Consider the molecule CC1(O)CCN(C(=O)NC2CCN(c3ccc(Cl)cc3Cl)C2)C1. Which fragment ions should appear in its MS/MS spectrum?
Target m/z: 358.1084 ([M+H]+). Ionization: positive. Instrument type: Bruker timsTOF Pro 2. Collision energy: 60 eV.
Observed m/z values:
(82.065, 7) = C5H8N+,(84.081, 34) = C5H10N+,(144.961, 20) = C6H3Cl2+,(151.019, 12),(164.027, 12) = C9H7ClN+,(171.972, 100) = C7H4Cl2N+,(173.988, 18) = C7H6Cl2N+,(177.035, 7),
(178.042, 8) = C10H9ClN+,(212.004, 11) = C10H8Cl2N+,(214.019, 41) = C10H10Cl2N+
CCS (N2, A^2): 184.1
